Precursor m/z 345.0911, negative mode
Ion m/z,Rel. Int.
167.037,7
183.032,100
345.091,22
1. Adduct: [M-H]-
2. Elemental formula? C17H18N2O4S
3. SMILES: CC1CN(S(=O)(=O)c2ccc3c4c(cccc24)C(=O)N3)CC(C)O1
4. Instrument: Orbitrap ID-X, MSn scans merged into one pseudo-MS2
5. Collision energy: stepped or merged NCE 20/40/45/60
